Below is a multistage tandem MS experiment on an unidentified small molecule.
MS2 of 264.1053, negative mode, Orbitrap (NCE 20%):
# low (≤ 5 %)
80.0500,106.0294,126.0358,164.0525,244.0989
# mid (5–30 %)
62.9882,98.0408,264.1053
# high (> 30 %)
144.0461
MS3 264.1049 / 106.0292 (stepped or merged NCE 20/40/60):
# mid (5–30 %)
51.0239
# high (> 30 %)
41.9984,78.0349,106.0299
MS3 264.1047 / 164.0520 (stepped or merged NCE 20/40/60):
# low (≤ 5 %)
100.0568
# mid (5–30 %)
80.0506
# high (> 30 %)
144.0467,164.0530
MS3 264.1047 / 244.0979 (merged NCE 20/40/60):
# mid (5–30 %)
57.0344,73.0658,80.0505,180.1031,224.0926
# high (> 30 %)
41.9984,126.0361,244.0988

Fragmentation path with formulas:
C11H16F2NO4-, minus C5H12F2O3 gives C6H4NO-
C11H16F2NO4-, minus FH gives C11H15FNO4-
Q: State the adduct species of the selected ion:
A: [M-H]-
Q: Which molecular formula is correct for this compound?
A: C11H17F2NO4
Q: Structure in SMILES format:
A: CC(C)(C)OC(=O)N1CCC(F)(F)C(C(=O)O)C1
